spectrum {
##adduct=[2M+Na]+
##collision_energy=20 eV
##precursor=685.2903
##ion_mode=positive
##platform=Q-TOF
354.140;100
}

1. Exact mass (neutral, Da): 331.1508
2. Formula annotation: C15H20F3N3O2
